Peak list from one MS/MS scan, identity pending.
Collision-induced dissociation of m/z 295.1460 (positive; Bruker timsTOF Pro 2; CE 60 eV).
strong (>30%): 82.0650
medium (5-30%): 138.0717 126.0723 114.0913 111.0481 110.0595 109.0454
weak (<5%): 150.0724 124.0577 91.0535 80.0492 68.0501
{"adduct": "[M+H]+", "neutral_mass": "294.1380", "precursor_ion": "C15H20FN2O3+", "fragments": "138.0717 C8H9FN+; 126.0723 C7H9FN+; 111.0481 C6H6FN+; 109.0454 C7H6F+; 82.0650 C5H8N+", "diagnostic_ions": "109.0454 = fluorobenzyl", "formula": "C15H19FN2O3", "rdbe": "7", "groups": "ester; amide; methoxy; secondary amine; benzene ring; aryl fluoride", "smiles": "COC(=O)C1(NCC(=O)Nc2ccc(C)c(F)c2)CCC1"}
